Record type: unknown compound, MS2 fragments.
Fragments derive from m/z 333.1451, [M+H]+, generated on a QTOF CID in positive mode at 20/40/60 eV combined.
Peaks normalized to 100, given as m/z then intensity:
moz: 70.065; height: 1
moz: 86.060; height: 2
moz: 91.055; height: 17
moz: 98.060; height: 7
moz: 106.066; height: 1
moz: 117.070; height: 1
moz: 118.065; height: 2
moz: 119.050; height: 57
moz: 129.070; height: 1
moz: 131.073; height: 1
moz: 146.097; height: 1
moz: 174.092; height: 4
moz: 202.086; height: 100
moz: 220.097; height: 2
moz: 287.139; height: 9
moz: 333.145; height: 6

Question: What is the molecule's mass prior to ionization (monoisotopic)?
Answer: 332.1372
Question: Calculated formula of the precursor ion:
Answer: C17H21N2O5+
Question: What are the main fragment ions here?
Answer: 287.139 C16H19N2O3+; 202.086 C12H12NO2+; 119.050 C8H7O+; 98.060 C5H8NO+; 91.055 C7H7+
Question: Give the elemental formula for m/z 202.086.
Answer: C12H12NO2+
Question: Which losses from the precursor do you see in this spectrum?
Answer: CH2O2 (formic acid (or H2O + CO)) to 287.139
Question: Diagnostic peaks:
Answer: 91.055 = benzyl/tropylium
Question: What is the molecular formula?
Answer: C17H20N2O5
Question: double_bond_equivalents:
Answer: 9
Question: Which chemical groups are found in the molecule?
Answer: carboxylic acid; amide; lactam; benzene ring; morpholine
Question: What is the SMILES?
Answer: O=C(O)C1COCCN1C(=O)c1cccc(CN2CCCC2=O)c1
